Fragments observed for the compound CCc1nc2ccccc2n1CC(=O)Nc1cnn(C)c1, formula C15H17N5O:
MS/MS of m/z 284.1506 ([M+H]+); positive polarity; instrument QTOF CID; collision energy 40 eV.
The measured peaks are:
81.044 4
93.044 3
95.060 10
96.056 5
96.069 6
110.071 18
111.056 6
119.061 3
131.059 3
132.068 9
145.076 5
146.084 3
147.092 100
159.092 28
187.088 6
284.151 5
CCS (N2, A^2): 168.5
